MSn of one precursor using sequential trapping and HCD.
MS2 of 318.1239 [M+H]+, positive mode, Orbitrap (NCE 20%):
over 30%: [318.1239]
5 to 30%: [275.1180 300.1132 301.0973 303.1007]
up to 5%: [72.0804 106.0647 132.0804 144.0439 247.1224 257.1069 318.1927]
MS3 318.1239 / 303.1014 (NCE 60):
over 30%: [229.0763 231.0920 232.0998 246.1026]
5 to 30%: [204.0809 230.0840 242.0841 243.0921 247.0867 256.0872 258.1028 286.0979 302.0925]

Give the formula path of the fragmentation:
C19H16N3O2+, minus CH3 gives C18H13N3O2+
Neutral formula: C19H15N3O2. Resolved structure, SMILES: Cn1cc(C2=C(c3cccc(N)c3)C(=O)NC2=O)c2ccccc21. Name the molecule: CP21R7.
